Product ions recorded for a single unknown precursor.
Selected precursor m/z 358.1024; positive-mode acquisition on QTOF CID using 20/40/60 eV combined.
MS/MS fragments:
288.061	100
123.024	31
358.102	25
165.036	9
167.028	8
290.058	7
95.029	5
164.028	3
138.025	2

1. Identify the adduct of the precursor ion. [M+H]+
2. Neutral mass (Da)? 357.0947
3. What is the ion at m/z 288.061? C14H11FN3OS+
4. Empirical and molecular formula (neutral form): C18H16FN3O2S
5. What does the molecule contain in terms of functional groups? amide; benzene ring; thiazole; aryl fluoride
6. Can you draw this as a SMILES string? CCCC(=O)Nc1nc2ccc(NC(=O)c3ccccc3F)cc2s1
